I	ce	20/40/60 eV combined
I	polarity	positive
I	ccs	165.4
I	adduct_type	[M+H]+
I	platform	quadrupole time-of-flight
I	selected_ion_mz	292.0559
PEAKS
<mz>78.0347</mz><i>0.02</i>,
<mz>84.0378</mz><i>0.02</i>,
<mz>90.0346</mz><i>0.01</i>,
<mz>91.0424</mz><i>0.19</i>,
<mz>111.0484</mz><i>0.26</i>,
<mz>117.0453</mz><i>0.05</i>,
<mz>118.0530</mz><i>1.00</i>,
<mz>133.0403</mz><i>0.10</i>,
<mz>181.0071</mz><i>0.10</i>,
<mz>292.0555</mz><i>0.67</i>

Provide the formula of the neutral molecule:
C13H10FN3O2S
So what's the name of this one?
N-(4-fluorophenyl)-1H-pyrrolo[2,3-b]pyridine-3-sulfonamide
Identify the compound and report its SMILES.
O=S(=O)(Nc1ccc(F)cc1)c1c[nH]c2ncccc12
